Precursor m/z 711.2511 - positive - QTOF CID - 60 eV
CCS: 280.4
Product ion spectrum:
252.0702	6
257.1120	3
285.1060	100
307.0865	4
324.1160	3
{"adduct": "[2M+Na]+", "formula": "C17H20N4O2S", "fragments": "285.1060 C16H17N2OS+", "rdbe": "10", "smiles": "CC(Sc1nc2c(n1-c1ccccc1)CCCC2)C(=O)NC(N)=O", "name": "{2-[(1-phenyl-4,5,6,7-tetrahydro-1H-1,3-benzodiazol-2-yl)sulfanyl]propanoyl}urea"}
